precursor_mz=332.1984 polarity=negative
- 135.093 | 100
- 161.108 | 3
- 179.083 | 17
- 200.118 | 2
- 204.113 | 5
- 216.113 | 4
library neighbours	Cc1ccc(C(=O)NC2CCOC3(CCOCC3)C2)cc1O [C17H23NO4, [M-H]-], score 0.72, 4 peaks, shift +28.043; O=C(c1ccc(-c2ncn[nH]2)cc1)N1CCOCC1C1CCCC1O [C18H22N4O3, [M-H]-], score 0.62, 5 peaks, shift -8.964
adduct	[M-H]-
formula	C18H27N3O3
fragments	216.113 C12H14N3O-; 204.113 C11H14N3O-; 179.083 C9H11N2O2-; 135.093 C8H11N2-
smiles	O=C(c1n[nH]c2c1CCCCC2)N1CCOC(COCC2CC2)C1
instrument	Bruker timsTOF Pro 2
collision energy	40 eV
ccs	183.7
